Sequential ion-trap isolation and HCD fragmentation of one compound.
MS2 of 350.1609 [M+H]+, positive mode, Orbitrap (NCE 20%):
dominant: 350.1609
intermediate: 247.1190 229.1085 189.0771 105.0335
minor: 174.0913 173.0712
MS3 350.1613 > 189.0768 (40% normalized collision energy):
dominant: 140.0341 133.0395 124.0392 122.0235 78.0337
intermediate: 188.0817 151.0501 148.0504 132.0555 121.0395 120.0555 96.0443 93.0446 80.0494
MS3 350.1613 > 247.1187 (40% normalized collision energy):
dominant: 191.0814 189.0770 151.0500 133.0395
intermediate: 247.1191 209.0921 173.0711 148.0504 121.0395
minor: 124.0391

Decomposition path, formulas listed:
C19H20N5O2+ -(C10H11NO)-> C9H9N4O+
{"formula": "C19H19N5O2", "smiles": "Cc1noc(-c2cccnc2N2CCC(NC(=O)c3ccccc3)C2)n1"}
